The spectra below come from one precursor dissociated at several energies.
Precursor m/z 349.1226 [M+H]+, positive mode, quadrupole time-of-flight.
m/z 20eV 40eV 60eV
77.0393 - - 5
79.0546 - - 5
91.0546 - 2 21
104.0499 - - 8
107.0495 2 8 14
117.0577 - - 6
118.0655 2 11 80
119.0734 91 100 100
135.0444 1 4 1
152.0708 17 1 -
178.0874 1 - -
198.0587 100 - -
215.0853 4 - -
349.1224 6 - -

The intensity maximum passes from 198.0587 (C9H12NO2S+) at low energy to 119.0734 (C8H9N+) at high energy.
fragments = 198.0587 C9H12NO2S+, 152.0708 C8H10NO2+, 119.0734 C8H9N+, 118.0655 C8H8N+, 107.0495 C7H7O+, 91.0546 C7H7+
formula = C17H20N2O4S
smiles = CC(NC(=O)Cc1ccccc1O)c1ccccc1NS(C)(=O)=O
